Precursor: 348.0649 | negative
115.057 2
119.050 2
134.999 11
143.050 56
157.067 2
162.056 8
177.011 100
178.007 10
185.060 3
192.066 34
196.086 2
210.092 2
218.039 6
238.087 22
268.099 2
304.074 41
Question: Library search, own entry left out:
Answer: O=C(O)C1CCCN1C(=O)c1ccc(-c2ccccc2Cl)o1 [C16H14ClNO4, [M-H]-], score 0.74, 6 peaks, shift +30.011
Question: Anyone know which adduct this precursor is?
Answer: [M-H]-
Question: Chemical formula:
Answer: C17H16ClNO5
Question: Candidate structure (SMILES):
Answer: O=C(NC1(C(=O)O)CCOCC1)c1ccc(-c2ccccc2Cl)o1
Question: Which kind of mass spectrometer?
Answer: Bruker timsTOF Pro 2
Question: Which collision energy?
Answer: 40 eV
Question: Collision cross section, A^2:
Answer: 185.3
